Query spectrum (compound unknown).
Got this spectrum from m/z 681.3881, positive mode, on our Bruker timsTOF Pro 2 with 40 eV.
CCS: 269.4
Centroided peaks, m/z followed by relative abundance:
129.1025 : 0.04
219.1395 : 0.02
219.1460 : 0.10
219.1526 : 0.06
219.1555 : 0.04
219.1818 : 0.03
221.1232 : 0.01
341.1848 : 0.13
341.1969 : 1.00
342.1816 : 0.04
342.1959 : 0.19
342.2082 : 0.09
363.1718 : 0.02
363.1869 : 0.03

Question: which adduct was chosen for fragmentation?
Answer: [2M+H]+
Question: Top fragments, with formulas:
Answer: 341.1969 C19H25N4O2+; 129.1025 C6H13N2O+
Question: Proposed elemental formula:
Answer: C19H24N4O2
Question: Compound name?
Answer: 1-{4-benzyl-octahydropyrrolo[3,4-b][1,4]oxazin-6-yl}-2-(5-methyl-1H-pyrazol-3-yl)ethan-1-one
Question: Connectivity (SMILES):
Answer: Cc1cc(CC(=O)N2CC3OCCN(Cc4ccccc4)C3C2)n[nH]1
